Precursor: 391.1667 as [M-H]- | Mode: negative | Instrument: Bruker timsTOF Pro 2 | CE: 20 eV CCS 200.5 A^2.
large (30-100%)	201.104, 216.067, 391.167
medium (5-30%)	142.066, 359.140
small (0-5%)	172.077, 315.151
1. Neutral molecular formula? C23H24N2O4
2. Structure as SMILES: COC(=O)C(NC(=O)CC(C)c1c[nH]c2ccccc12)c1ccc2c(c1)CCO2
